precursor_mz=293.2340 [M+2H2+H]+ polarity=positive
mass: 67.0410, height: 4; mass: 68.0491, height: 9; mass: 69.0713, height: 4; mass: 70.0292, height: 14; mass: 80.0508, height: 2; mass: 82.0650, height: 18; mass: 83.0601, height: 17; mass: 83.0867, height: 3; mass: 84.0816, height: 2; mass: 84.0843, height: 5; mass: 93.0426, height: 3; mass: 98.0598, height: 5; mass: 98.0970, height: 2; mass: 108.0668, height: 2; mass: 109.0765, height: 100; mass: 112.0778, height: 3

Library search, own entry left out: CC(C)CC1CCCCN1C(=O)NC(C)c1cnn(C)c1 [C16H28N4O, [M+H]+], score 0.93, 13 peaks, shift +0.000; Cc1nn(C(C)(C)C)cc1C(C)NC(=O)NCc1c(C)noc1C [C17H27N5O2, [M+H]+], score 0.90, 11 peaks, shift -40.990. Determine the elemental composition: C16H24N4O. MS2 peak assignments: 109.0765 C6H9N2+; 83.0601 C4H7N2+; 82.0650 C5H8N+; 70.0292 C3H4NO+; 68.0491 C4H6N+. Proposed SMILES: N(C)(Cc1cnccn1)C(=O)NC1CC1C1CCCCC1. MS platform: Bruker timsTOF Pro 2. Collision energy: 60 eV. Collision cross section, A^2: 174.3.
